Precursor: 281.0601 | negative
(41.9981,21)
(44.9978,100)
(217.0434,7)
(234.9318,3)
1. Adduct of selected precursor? [M+HCOO]-
2. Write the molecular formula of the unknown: C11H12N2O2S
3. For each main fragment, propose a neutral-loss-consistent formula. 217.0434 C11H9N2OS-; 44.9978 CHO2-; 41.9981 CNO-
4. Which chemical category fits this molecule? Benzothiophenes / 1-benzothiophenes
5. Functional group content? urea, benzene ring, thiophene
6. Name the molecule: Zileuton
7. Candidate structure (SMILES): CC(c1cc2ccccc2s1)N(O)C(N)=O
8. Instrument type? Orbitrap ID-X
9. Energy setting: 20% (normalized)
